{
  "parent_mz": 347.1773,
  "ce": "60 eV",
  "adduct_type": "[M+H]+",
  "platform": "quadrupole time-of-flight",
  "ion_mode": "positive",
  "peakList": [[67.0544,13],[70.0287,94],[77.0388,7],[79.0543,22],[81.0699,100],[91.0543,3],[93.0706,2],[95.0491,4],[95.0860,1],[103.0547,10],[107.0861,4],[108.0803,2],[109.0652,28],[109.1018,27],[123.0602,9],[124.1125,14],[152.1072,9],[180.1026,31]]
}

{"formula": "C19H23FN2O3", "smiles": "c1cc(F)cc(CCNC(=O)C(C)N2C(=O)C3CCCCC3C2=O)c1", "name": "(2S)-2-(1,3-dioxo-octahydro-1H-isoindol-2-yl)-N-[2-(3-fluorophenyl)ethyl]propanamide"}
